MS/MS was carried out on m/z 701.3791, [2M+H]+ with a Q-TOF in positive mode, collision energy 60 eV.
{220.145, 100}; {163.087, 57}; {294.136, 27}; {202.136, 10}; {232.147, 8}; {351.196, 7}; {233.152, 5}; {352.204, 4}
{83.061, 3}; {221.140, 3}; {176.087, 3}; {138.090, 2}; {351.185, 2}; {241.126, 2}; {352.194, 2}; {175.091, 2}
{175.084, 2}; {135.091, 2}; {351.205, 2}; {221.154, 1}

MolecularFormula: C19H22N6O. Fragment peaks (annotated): 294.136 C16H16N5O+, 220.145 C12H18N3O+, 163.087 C9H11N2O+. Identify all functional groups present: lactam; nitrile; pyridine; imidazole. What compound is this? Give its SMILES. Cn1ccnc1C1C(CNc2cccnc2C#N)CCC(=O)N1C1CC1.
